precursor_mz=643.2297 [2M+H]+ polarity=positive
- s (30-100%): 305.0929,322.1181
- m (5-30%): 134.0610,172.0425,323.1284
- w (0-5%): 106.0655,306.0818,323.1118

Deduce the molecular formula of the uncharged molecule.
C18H15N3O3
Elemental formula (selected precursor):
C36H31N6O6+
Structure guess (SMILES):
NC(=O)c1ccc(CNC(=O)c2ccc(-c3cnco3)cc2)cc1
Instrument:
Bruker timsTOF Pro 2
Which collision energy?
40 eV
CCS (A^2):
251.1
